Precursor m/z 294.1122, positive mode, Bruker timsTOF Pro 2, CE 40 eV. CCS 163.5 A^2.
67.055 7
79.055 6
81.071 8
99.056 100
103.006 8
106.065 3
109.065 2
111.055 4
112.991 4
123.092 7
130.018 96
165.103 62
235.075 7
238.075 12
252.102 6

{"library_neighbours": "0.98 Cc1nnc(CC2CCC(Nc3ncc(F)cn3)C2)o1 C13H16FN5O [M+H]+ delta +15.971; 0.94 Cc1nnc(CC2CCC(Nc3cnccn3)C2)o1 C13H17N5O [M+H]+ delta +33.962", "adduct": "[M+H]+", "formula": "C13H16ClN5O", "precursor_ion": "C13H17ClN5O+", "fragments": "165.103 C9H13N2O+; 130.018 C4H5ClN3+; 99.056 C4H7N2O+", "smiles": "Cc1nnc(CC2CCC(Nc3ncc(Cl)cn3)C2)o1"}
